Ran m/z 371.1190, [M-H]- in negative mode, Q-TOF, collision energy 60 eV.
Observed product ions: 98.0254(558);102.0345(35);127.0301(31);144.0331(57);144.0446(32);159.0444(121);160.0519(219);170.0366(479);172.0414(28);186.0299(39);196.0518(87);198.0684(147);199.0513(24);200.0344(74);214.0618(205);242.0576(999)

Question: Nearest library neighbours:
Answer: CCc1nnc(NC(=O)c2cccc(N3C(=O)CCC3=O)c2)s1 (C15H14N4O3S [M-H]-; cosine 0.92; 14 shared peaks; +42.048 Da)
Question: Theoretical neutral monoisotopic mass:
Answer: 372.1256
Question: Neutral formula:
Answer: C18H20N4O3S
Question: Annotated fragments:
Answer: 200.0344 C11H6NO3-; 159.0444 C10H7O2-; 98.0254 C4H4NO2-
Question: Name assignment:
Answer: 3-(2,5-dioxopyrrolidin-1-yl)-N-[5-(pentan-3-yl)-1,3,4-thiadiazol-2-yl]benzamide
Question: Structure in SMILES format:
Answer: CCC(CC)c1nnc(NC(=O)c2cccc(N3C(=O)CCC3=O)c2)s1
